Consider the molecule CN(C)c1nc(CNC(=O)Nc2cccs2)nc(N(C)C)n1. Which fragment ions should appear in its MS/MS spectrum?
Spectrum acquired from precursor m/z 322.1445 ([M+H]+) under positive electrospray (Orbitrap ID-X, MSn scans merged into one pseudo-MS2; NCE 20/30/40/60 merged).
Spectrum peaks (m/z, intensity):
S 30-100%	71.0602, 110.0712, 197.1508 [C8H17N6+], 223.1302 [C9H15N6O+], 322.1441 [C13H20N7OS+]
M 5-30%	69.0446, 70.0524, 168.1243 [C7H14N5+]
